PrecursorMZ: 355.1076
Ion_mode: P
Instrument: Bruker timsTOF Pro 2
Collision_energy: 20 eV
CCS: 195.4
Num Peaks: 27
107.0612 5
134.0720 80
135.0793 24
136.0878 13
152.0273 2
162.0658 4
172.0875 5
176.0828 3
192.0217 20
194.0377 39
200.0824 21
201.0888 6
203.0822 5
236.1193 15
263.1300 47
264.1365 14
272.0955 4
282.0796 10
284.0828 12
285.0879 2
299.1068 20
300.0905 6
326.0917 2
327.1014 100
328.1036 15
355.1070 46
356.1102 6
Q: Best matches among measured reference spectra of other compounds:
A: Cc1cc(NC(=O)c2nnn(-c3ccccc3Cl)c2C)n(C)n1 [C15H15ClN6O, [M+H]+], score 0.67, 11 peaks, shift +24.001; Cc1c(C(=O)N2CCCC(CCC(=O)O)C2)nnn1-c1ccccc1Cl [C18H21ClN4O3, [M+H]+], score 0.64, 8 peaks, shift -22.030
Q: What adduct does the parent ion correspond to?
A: [M+H]+
Q: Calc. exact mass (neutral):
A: 354.0996
Q: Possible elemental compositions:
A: C16H19ClF4O2 (-1.8 ppm), C17H15ClN6O (+2.1 ppm), C13H23ClN2O5S (-3.7 ppm), C12H21ClFN4O3P (-5.8 ppm); 113 CHNOPSFCl formulas within 10 ppm
Q: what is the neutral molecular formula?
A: C17H15ClN6O
Q: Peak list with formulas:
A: 162.0658 C8H8N3O+, 136.0878 C7H10N3+, 134.0720 C7H8N3+, 107.0612 C6H7N2+
Q: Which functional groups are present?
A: amide; benzene ring; pyrimidine; aryl chloride
Q: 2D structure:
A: Cc1c(C(=O)N2CCc3cncnc3C2)nnn1-c1cccc(Cl)c1
